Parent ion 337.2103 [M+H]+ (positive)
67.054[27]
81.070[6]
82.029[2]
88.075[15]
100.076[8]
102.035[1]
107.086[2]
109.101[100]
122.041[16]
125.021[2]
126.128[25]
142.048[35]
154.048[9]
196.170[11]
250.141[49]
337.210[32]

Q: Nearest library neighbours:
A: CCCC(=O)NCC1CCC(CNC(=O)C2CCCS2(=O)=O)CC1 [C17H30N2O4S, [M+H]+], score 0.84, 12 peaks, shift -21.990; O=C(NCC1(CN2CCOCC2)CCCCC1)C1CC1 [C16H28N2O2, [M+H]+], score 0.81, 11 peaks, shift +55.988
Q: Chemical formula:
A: C16H27F3N2O2
Q: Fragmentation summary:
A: 250.141 C12H19F3NO+, 142.048 C4H7F3NO+, 109.101 C8H13+
Q: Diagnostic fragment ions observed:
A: 100.076 = methylene-morpholinium
Q: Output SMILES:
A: O=C(CCC(F)(F)F)NCC1(CN2CCOCC2)CCCCC1
Q: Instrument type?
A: Bruker timsTOF Pro 2
Q: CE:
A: 40 eV
Q: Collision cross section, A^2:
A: 171.0
